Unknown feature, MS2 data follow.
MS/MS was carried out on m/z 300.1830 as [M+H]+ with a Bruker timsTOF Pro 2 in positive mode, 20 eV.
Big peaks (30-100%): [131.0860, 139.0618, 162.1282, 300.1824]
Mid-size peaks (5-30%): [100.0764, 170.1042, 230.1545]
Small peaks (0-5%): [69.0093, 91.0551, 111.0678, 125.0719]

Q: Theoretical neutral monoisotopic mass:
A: 299.1746
Q: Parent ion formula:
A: C16H22N5O+
Q: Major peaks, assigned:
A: 230.1545 C15H20NO+, 162.1282 C11H16N+, 139.0618 C5H7N4O+, 131.0860 C10H11+, 100.0764 C5H10NO+
Q: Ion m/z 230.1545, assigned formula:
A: C15H20NO+
Q: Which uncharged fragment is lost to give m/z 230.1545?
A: CH2N4
Q: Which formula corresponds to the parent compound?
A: C16H21N5O
Q: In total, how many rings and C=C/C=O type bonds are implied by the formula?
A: 9
Q: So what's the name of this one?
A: N-methyl-N-(1,2,3,4-tetrahydronaphthalen-2-yl)-4-(1H-1,2,3,4-tetrazol-5-yl)butanamide
Q: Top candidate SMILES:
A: C1(N(C)C(=O)CCCc2nnn[nH]2)CCc2ccccc2C1
